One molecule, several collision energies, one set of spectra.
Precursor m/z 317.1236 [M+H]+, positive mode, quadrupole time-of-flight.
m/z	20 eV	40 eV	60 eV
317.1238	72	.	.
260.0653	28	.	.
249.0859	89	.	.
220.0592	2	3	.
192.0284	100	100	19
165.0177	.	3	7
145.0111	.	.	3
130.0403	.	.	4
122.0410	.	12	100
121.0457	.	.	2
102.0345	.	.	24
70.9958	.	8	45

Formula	C16H17FN4S
Smiles	CC(Cn1cccn1)NCc1csc(-c2ccccc2F)n1
